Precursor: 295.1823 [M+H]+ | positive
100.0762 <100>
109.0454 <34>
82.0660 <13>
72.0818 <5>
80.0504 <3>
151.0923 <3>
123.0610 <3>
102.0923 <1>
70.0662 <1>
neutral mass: 294.1744
candidate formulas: C18H27ClO (-0.1 ppm), C17H27O2P (+0.5 ppm), C16H23FN2O2 (+2.3 ppm), C19H22N2O (+6.2 ppm); 13 CHNOPSFCl formulas within 10 ppm
formula: C16H23FN2O2
smiles: Fc1ccccc1C(C)(C)CNC(=O)C1NCCOC1C
instrument: Bruker timsTOF Pro 2
collision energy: 40 eV
ccs: 166.9
